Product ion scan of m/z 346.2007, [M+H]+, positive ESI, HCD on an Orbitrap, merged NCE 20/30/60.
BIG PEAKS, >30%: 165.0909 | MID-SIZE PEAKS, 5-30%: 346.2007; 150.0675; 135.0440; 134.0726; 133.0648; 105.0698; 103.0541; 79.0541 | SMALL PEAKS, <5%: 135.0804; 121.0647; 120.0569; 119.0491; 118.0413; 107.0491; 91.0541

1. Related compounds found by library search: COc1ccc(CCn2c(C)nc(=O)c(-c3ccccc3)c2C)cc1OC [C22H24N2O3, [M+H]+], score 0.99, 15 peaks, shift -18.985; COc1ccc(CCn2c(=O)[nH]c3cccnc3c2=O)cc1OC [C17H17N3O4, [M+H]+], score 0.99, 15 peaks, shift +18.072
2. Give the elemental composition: C20H27NO4
3. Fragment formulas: 165.0909 C10H13O2+, 150.0675 C9H10O2+, 135.0440 C8H7O2+, 134.0726 C9H10O+, 105.0698 C8H9+
4. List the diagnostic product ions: 121.0647 = methoxybenzyl, 107.0491 = hydroxybenzyl
5. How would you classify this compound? Benzene and substituted derivatives / Methoxybenzenes
6. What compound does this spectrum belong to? Bevantolol
7. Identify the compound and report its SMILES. COc1ccc(CCNCC(O)COc2cccc(C)c2)cc1OC
